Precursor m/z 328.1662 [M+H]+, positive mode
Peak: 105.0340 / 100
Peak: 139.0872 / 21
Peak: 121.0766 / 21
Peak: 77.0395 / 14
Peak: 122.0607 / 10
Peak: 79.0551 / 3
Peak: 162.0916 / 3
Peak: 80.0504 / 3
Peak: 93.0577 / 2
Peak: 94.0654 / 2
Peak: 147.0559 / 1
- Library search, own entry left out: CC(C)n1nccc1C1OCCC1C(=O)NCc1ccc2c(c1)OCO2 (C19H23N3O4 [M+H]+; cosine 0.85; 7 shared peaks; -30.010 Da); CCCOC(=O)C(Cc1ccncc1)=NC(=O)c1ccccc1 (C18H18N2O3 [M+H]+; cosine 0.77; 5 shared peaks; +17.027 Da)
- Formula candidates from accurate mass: C11H27ClN5O2P (-0.5 ppm), C18H21N3O3 (+1.9 ppm), C14H25F3NO2P (+4.4 ppm), C12H22N7O2P (+5.1 ppm), C13H27FNO5P (-6.6 ppm); 36 CHNOPSFCl formulas within 10 ppm
- Based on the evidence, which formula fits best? C18H21N3O3
- Which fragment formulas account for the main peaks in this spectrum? 162.0916 C10H12NO+, 139.0872 C7H11N2O+, 122.0607 C7H8NO+, 121.0766 C7H9N2+, 105.0340 C7H5O+, 79.0551 C6H7+, 77.0395 C6H5+
- To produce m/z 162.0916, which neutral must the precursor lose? C8H10N2O2
- Informative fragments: 105.0340 = benzoyl; 77.0395 = phenyl
- What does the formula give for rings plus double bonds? 10
- Proposed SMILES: CCC(NC(=O)c1ccccc1)C(=O)NCc1cccc(CO)n1
- Which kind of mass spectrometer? Bruker timsTOF Pro 2
- CE: 40 eV
- Collision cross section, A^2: 176.3
